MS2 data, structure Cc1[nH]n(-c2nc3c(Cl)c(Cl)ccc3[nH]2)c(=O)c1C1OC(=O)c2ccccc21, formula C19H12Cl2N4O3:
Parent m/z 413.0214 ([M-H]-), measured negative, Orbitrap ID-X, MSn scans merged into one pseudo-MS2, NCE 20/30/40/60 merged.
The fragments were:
113.0146/3.8(C7HN2-) 138.0098/2.2 148.9912/5.0(C7H2ClN2-) 170.0608/2.7(C11H8NO-) 173.9864/6.3
184.9676/15.4(C7H3Cl2N2-) 189.9811/5.8 198.9705/10.5 199.9783/4.2 209.9627/19.7
211.9784/74.0 225.9576/25.9 238.9892/2.3(C9H5Cl2N4-) 314.0246/5.1 326.0245/3.9
342.0191/7.5 368.0220/3.2(C18H10Cl2N4O-) 369.0301/47.7(C18H11Cl2N4O-) 413.0201/100.0(C19H11Cl2N4O3-)
